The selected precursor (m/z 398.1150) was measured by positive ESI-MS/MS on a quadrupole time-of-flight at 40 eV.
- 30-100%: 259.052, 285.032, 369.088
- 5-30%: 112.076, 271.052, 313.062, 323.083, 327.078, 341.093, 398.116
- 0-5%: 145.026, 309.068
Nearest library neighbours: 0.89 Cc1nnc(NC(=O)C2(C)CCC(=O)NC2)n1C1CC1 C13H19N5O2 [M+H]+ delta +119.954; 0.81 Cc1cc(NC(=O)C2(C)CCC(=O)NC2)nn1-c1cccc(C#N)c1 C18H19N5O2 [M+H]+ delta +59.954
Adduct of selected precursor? [M+H]+
Neutral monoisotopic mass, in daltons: 397.1072
Possible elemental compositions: C13H21F6N3S2 (-1.0 ppm), C18H18F3N3O2S (+1.4 ppm), C10H25FN3O8PS (-1.7 ppm); 169 CHNOPSFCl formulas within 10 ppm
Which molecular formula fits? C18H18F3N3O2S
Proposed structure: Cc1nc(NC(=O)C2(C)CCC(=O)NC2)sc1Cc1ccc(F)c(F)c1F
Assigned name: 3-methyl-N-{4-methyl-5-[(2,3,4-trifluorophenyl)methyl]-1,3-thiazol-2-yl}-6-oxopiperidine-3-carboxamide
